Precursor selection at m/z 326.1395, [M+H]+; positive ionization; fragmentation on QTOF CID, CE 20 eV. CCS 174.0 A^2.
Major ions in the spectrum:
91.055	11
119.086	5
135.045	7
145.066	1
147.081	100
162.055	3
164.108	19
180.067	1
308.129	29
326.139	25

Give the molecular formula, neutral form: C19H19NO4
Translate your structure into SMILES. CC(NC(=O)Cc1cccc(C(=O)O)c1)C1COc2ccccc21
